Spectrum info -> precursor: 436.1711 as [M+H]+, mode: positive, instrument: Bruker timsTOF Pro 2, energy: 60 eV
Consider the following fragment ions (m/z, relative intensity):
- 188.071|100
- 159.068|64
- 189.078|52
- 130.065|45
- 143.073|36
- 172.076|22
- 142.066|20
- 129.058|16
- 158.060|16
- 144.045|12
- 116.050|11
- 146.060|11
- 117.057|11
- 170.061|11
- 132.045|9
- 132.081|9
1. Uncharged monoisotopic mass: 435.1628
2. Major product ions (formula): 189.078 C11H11NO2+, 172.076 C11H10NO+, 159.068 C10H9NO+, 158.060 C10H8NO+, 143.073 C10H9N+, 142.066 C10H8N+, 130.065 C9H8N+, 129.058 C9H7N+
3. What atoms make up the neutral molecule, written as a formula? C21H26FN3O4S
4. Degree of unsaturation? 10
5. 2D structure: CN(C)S(=O)(=O)c1ccc(N2CCOCC2)c(C(=O)NCCc2ccc(F)cc2)c1
